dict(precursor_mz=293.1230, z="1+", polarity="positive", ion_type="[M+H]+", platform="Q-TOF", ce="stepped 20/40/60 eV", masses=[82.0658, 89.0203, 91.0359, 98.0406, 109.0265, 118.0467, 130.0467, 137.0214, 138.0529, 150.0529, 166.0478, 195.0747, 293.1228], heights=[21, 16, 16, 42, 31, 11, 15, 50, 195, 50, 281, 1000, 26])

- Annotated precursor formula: C11H16F3N4O2+
- Which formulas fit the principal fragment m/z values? 195.0747 C7H10F3N2O+, 166.0478 C6H7F3NO+, 138.0529 C5H7F3N+
- What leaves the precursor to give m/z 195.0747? C4H6N2O
- Based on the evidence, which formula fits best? C11H15F3N4O2
- Detected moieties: amide, tertiary amine, pyrrolidine, trifluoromethyl
- SMILES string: FC(F)(F)C1CN(Cc2noc(CC)n2)CC1C(N)=O
